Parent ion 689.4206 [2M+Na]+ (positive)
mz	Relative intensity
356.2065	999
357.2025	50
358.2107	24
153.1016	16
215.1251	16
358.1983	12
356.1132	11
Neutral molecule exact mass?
333.2165
What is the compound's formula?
C17H27N5O2
Parent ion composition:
C34H54N10NaO4+
Structure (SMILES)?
CC(C)(C)C(=O)NCC(=O)N1CCC(c2nncn2C2CC2)CC1
Instrument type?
Bruker timsTOF Pro 2
Which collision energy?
20/40/60 eV combined
Collision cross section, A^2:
258.4
